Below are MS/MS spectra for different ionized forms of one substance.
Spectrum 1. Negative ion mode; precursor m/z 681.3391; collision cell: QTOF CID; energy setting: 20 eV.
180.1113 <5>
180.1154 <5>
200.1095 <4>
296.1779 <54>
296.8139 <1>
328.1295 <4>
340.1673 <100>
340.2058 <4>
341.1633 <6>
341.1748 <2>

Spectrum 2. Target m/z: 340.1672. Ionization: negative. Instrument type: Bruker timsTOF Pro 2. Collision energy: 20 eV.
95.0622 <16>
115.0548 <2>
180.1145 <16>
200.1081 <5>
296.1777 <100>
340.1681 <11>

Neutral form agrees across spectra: 341.1732 from 681.3391 as [2M-H]-; 341.1745 from 340.1672 as [M-H]-.
Q: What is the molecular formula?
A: C19H23N3O3
Q: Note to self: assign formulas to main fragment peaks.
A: from the [2M-H]- precursor, 340.1673 C19H22N3O3-; 296.1779 C18H22N3O-; 200.1095 C13H14NO-; 180.1154 C9H14N3O-
Q: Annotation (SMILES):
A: Cc1cc(C)n(C(C)CC(=O)NC2CC(C(=O)O)c3ccccc32)n1
